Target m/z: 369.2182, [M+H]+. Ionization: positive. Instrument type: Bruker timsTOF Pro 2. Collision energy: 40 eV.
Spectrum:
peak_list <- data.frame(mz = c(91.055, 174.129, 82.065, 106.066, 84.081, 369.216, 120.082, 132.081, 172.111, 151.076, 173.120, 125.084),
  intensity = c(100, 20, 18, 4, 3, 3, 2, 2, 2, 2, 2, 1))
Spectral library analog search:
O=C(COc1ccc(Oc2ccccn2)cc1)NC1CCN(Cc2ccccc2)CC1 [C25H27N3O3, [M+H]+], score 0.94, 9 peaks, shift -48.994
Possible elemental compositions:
C19H29FN2O4 (-0.6 ppm), C22H28N2O3 (+2.5 ppm), C12H32N8OS2 (-8.5 ppm), C18H24N8O (+9.8 ppm); 45 CHNOPSFCl formulas within 10 ppm
Candidate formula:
C22H28N2O3
Assigned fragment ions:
174.129 C12H16N+; 106.066 C7H8N+; 91.055 C7H7+; 84.081 C5H10N+; 82.065 C5H8N+
Diagnostic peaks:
91.055 = benzyl/tropylium; 84.081 = tetrahydropyridinium (piperidine type)
Structure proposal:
CCOc1ccc(OCC(=O)NC2CCN(Cc3ccccc3)CC2)cc1
